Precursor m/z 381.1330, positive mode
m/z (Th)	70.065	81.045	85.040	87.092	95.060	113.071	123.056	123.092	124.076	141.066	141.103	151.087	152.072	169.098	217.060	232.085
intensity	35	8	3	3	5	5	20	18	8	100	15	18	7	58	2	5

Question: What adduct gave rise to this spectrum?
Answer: [M+H]+
Question: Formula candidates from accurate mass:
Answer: C17H21ClN4O4 (+1.6 ppm), C11H13F5N10 (+3.3 ppm), C19H24O6S (-9.6 ppm), C15H20F4N4OS (-9.7 ppm); 141 CHNOPSFCl formulas within 10 ppm
Question: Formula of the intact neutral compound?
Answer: C17H21ClN4O4
Question: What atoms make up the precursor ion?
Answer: C17H22ClN4O4+
Question: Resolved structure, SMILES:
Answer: COc1cc(-c2noc(CCC(=O)N3CCC(N)C3)n2)cc(Cl)c1OC
Question: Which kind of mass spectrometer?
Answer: Bruker timsTOF Pro 2
Question: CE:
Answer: 40 eV
Question: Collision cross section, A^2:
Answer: 193.7
